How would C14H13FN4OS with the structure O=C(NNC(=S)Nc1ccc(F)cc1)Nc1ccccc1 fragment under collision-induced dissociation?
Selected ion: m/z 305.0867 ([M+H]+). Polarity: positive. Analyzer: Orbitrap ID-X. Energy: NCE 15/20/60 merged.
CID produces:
|| m/e || I(rel) ||
|| 212.029 || 100 ||
|| 94.065 || 77 ||
|| 186.050 || 44 ||
|| 152.082 || 44 ||
|| 154.012 || 33 ||
|| 112.055 || 25 ||
|| 110.040 || 20 ||
|| 194.038 || 19 ||
|| 75.001 || 13 ||
|| 91.054 || 11 ||
|| 111.048 || 11 ||
|| 136.043 || 10 ||
|| 93.057 || 8 ||
|| 96.037 || 7 ||
|| 127.001 || 7 ||
|| 169.023 || 6 ||
|| 135.055 || 5 ||
|| 83.029 || 4 ||
|| 95.049 || 3 ||
|| 142.012 || 3 ||
